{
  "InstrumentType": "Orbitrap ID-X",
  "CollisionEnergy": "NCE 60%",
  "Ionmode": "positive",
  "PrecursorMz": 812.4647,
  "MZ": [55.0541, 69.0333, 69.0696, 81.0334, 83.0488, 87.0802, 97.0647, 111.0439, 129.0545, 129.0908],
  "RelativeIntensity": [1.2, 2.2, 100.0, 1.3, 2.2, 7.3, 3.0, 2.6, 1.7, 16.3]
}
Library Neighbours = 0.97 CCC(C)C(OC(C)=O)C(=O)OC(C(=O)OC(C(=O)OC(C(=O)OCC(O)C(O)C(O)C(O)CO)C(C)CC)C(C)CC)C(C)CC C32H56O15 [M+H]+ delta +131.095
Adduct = [M+NH4]+
Neutral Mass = 794.4300
Formula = C38H66O17
Fragments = 129.0908 C7H13O2+, 87.0802 C5H11O+, 69.0696 C5H9+
Smiles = C(O)C(O)C(O)C(O)C(O)COC(=O)C(OC(=O)C(OC(=O)C(OC(=O)C(OC(=O)C(OC(C)=O)C(C)CC)C(C)CC)C(C)CC)C(C)CC)C(C)CC
